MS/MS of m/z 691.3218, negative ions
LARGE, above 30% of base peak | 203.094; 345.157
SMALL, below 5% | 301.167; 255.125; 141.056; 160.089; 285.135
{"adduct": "[2M-H]-", "formula": "C17H22N4O4", "precursor_ion": "C34H43N8O8-", "smiles": "Cc1nc2c(cc1C(=O)NC1(CC(=O)O)CCOCC1)c(C)nn2C", "instrument": "Bruker timsTOF Pro 2", "collision_energy": "60 eV", "ccs": "249.2"}
